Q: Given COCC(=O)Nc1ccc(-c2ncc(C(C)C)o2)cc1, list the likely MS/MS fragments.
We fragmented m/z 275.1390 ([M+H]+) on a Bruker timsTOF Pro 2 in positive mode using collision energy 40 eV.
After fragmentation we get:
77.0397:2 78.0348:3 104.0503:10 120.0451:22 130.0293:2 132.0453:100 160.0399:3 187.0889:3 192.0664:17 200.0949:3 202.1110:4 203.1187:5 204.1027:2 215.1187:45 275.1401:5
Collision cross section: 170.8
